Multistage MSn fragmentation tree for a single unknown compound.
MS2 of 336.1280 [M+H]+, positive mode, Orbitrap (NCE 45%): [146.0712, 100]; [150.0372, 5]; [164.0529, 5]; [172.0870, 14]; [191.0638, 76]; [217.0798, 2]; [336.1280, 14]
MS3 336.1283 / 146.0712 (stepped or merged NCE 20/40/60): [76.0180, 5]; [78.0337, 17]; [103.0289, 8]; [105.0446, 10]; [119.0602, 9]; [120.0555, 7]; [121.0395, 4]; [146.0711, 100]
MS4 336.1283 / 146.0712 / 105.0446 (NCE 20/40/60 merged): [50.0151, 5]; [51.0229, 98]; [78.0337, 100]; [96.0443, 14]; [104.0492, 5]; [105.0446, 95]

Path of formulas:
C18H18N5S+, minus C10H10N2S gives C8H8N3+, minus C2H3N gives C6H5N2+
MolecularFormula: C18H17N5S
Structural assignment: C1CN(c2ncccc2C#N)CCN1c1nc2c(C)cccc2s1
